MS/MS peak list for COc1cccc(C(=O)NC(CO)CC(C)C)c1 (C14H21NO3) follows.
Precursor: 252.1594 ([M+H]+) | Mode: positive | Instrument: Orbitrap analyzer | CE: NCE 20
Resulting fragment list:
mz,intensity,formula
55.054,11,C4H7+
83.085,31,C6H11+
100.112,25,C6H14N+
135.044,100,C8H7O2+
235.133,3,C14H19O3+
252.159,10,C14H22NO3+
